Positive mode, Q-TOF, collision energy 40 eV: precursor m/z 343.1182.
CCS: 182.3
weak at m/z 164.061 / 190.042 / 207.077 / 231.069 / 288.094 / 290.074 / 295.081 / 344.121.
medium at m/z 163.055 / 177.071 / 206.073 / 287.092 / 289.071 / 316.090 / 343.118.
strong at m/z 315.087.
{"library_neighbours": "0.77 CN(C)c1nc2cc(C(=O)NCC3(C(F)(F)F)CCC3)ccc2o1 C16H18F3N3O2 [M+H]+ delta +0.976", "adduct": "[M+H]+", "neutral_mass": "342.1104", "formula": "C15H14F4N4O", "fragments": "315.087 C13H11F4N4O+; 289.071 C11H9F4N4O+; 287.092 C12H11F4N4+; 177.071 C11H10FO+", "smiles": "n1cncn1-c1ccc(C(=O)N(CC(F)(F)F)C2CCC2)cc1F"}
